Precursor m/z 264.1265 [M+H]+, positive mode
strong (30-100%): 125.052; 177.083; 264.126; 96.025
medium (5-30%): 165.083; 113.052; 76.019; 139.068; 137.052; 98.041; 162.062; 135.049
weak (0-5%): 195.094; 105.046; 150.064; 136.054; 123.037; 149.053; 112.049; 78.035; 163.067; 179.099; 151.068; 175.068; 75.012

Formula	C12H14FN5O
Smiles	N1(c2ncccc2F)CCC(O)(Cn2ccnn2)C1
Instrument	Bruker timsTOF Pro 2
Collision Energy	20/40/60 eV combined
Ccs	150.7
